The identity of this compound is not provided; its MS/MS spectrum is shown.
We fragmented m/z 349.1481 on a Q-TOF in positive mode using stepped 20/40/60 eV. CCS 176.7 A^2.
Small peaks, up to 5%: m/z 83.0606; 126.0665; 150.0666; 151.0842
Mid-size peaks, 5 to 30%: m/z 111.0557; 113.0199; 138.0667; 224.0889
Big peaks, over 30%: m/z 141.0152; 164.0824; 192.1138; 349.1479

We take [M+H]+, so the intact neutral weighs 349.1481 - 1.0073 = 348.1408 Da.
Of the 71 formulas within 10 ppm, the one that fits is C17H18F2N4O2 (+3.0 ppm, RDBE 10).
Fragments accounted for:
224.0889 C12H12F2NO+, loss of C5H7N3O
150.0666 C7H8N3O+, loss of C10H11F2NO
141.0152 C7H3F2O+, loss of C10H16N4O
138.0667 C6H8N3O+, loss of C11H11F2NO
126.0665 C5H8N3O+, loss of C12H11F2NO
113.0199 C6H3F2+, loss of C11H16N4O2
111.0557 C5H7N2O+, loss of C12H12F2N2O
Correct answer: Cn1ccnc(N2CCCC(NC(=O)c3cccc(F)c3F)C2)c1=O with formula C17H18F2N4O2
